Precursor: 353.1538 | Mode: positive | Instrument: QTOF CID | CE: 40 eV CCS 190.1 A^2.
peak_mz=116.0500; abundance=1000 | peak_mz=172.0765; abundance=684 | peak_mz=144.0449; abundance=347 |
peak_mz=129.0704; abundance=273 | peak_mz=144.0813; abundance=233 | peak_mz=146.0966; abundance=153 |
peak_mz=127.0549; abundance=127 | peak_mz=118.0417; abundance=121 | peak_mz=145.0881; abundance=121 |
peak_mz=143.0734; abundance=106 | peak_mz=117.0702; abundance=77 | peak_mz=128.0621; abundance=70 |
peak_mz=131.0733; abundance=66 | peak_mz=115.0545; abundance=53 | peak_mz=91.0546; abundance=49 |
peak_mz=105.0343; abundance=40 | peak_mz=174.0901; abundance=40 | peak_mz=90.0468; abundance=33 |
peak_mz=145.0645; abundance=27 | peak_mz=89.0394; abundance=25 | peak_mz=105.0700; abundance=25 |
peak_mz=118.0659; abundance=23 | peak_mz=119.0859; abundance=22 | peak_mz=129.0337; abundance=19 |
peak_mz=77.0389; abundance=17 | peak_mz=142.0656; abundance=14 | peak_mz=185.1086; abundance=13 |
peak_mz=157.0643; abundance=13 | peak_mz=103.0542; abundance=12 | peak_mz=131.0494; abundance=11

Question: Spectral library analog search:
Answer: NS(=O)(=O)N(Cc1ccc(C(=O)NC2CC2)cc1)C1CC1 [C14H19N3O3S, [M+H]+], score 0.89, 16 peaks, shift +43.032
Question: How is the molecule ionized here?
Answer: [M+H]+
Question: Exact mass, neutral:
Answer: 352.1457
Question: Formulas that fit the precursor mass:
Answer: C11H23F3N2O7 (+2.2 ppm), C17H24N2O4S (+2.4 ppm), C23H19F3 (+7.5 ppm); 70 CHNOPSFCl formulas within 10 ppm
Question: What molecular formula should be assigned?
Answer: C17H24N2O4S
Question: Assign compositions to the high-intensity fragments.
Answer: 172.0765 C11H10NO+; 144.0449 C9H6NO+; 116.0500 C8H6N+
Question: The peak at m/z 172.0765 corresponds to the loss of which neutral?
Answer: C6H15NO3S
Question: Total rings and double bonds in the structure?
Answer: 7
Question: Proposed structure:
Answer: COCCS(=O)(=O)N(Cc1ccc(C(=O)NC2CC2)cc1)C1CC1
